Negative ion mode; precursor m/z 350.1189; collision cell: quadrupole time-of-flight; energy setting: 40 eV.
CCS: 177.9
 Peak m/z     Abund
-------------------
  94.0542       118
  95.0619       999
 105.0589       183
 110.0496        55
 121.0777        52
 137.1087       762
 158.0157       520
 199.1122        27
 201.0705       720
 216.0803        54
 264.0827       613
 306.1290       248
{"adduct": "[M-H]-", "formula": "C16H21N3O4S", "fragments": "306.1290 C15H20N3O2S-, 264.0827 C12H14N3O2S-, 201.0705 C8H13N2O2S-, 158.0157 C5H6N2O2S-, 137.1087 C8H13N2-, 105.0589 C7H7N-, 95.0619 C5H7N2-, 94.0542 C5H6N2-", "neutral_losses": "CO2 (carbon dioxide) to 306.1290", "smiles": "Cc1ccc(NS(=O)(=O)c2c(C)nn(C(C)C)c2C)cc1C(=O)O", "name": "5-[3,5-dimethyl-1-(propan-2-yl)-1H-pyrazole-4-sulfonamido]-2-methylbenzoic acid"}
